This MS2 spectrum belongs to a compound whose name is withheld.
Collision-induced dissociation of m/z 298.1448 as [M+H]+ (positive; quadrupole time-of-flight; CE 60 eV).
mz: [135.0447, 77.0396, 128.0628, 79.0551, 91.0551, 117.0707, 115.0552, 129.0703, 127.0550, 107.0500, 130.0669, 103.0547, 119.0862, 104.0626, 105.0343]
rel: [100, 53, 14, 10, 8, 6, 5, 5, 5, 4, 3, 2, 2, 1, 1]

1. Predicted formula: C18H19NO3
2. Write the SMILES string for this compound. O=C(c1occ2c1CCC2)N1CCc2ccccc2C1CO
